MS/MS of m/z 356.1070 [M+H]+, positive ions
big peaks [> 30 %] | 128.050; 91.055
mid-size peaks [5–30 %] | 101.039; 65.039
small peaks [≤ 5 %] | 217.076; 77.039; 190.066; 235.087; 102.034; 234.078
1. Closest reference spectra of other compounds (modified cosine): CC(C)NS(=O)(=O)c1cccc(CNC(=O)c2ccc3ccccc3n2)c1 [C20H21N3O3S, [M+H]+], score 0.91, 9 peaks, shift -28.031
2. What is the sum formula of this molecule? C18H17N3O3S
3. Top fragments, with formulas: 128.050 C9H6N+, 91.055 C7H7+, 77.039 C6H5+
4. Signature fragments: 91.055 = benzyl/tropylium; 77.039 = phenyl
5. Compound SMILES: CNS(=O)(=O)c1cccc(CNC(=O)c2ccc3ccccc3n2)c1
6. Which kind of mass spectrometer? Bruker timsTOF Pro 2
7. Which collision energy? 60 eV
8. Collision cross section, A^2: 183.2
